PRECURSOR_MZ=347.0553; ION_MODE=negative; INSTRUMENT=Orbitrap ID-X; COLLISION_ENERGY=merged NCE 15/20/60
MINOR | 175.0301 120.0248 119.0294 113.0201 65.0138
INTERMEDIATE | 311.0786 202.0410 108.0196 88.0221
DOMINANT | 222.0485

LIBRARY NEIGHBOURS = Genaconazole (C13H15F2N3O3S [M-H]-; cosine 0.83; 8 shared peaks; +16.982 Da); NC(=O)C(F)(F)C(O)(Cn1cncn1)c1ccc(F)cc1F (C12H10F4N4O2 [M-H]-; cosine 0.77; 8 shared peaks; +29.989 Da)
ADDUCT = [M+Cl]-
CANDIDATE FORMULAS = C13H14F2N4OS (+0.8 ppm), C12H16ClF3N2O2 (+2.1 ppm), C12H13FN4O5 (-3.5 ppm), C17H19Cl2F (+3.6 ppm); 30 CHNOPSFCl formulas within 5 ppm
FORMULA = C13H14F2N4OS
PRECURSOR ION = C13H14ClF2N4OS-
SMILES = NC(=S)C(C)C(O)(Cn1cncn1)c1cc(F)ccc1F
